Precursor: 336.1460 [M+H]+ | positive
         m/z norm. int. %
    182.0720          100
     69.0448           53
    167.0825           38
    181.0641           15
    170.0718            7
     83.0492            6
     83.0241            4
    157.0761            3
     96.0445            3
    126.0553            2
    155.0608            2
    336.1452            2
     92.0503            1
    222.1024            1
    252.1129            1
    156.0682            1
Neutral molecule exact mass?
335.1382
Which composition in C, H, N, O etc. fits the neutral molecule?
C18H17N5O2
Which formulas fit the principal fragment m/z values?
182.0720 C11H8N3+, 167.0825 C8H11N2O2+, 69.0448 C3H5N2+
Anyone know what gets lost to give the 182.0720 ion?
C7H10N2O2
Annotated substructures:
nitrile, benzene ring, pyridine
Tentative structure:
Cc1noc(C2OCCC2CNc2c(C#N)cnc3ccccc23)n1
Any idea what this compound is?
4-({[(2S,3S)-2-(3-methyl-1,2,4-oxadiazol-5-yl)oxolan-3-yl]methyl}amino)quinoline-3-carbonitrile
Which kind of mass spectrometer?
Bruker timsTOF Pro 2
Energy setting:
40 eV
CCS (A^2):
176.7
